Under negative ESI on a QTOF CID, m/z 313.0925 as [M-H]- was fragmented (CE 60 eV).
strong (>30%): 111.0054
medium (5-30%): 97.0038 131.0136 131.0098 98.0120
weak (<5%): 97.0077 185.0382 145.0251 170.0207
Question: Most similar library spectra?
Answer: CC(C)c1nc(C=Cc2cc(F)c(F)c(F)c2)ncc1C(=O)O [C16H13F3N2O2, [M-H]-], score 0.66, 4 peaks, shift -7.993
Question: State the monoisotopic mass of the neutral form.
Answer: 314.0991
Question: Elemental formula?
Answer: C13H13F3N4O2
Question: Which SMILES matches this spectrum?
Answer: Cc1noc(CNC(=O)N(C)Cc2cc(F)c(F)c(F)c2)n1
